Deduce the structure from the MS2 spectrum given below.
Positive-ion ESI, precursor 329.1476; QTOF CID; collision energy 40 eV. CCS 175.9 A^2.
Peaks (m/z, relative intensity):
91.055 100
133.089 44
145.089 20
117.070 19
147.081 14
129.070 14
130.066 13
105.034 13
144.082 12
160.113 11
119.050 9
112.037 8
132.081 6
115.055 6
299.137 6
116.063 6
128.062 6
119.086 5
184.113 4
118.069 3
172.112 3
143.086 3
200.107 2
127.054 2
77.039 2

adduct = [M+H]+
formula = C16H19F3N2O2
smiles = O=C1C(NC2CCOC2c2ccccc2)CCN1CC(F)(F)F
name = 3-[(2-phenyloxolan-3-yl)amino]-1-(2,2,2-trifluoroethyl)pyrrolidin-2-one
